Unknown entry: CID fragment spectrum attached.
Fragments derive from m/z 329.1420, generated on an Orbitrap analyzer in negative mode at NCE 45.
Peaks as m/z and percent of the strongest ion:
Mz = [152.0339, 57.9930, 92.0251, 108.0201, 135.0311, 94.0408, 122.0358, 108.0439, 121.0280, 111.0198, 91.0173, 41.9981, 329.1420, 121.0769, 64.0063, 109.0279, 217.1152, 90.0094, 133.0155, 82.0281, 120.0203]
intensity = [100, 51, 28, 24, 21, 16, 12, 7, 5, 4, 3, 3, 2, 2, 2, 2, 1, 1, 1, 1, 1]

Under [M-H]-, neutral M equals 329.1420 + 1.0073 = 330.1493 Da.
Mass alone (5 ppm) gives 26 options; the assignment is C17H19FN4O2, error +0.2 ppm, RDBE 10.
Fragment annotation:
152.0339 C5H4N4O2-, loss of C12H14F
135.0311 C5H3N4O-, loss of C12H15FO
122.0358 C5H4N3O-, loss of C12H14FNO
108.0201 C4H2N3O-, loss of C13H16FNO
94.0408 C4H4N3-, loss of C13H14FNO2
92.0251 C4H2N3-, loss of C13H16FNO2
57.9930 CNO2-, loss of C16H18FN3
In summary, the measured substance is O=C(NO)c1cnc(NC2(c3cccc(F)c3)CCCCC2)nc1, of composition C17H19FN4O2.
